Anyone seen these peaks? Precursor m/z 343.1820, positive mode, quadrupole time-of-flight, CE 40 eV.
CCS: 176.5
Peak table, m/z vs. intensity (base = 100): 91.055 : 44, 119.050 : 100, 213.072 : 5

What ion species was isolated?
[M+H]+
Calculate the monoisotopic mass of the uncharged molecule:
342.1744
Fragment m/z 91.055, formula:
C7H7+
Lost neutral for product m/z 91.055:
C13H17FN2O2
Is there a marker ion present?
91.055 = benzyl/tropylium
Q: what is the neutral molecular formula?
C20H23FN2O2
Index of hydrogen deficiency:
10
Can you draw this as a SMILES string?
CN(C)Cc1cccc(C(=O)N2CC(O)CC2c2ccc(F)cc2)c1
